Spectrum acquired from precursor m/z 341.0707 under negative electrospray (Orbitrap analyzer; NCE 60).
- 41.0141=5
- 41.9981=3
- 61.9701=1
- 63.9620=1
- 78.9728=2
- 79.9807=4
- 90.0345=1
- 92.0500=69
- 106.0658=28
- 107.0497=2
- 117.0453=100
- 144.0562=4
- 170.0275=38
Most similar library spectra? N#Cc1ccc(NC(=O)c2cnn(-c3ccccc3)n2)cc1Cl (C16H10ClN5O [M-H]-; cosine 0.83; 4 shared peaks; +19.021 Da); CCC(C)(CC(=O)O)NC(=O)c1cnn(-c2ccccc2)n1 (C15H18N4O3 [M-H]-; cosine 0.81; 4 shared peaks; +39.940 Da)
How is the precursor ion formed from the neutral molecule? [M-H]-
What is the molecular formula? C16H14N4O3S
Anyone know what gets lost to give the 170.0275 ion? C9H5N3O
Which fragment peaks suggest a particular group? 41.9981 = cyanate
Which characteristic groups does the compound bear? amide, sulfonamide, benzene ring
Which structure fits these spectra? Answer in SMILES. Cc1ccc(S(=O)(=O)NC(=O)c2cnn(-c3ccccc3)n2)cc1
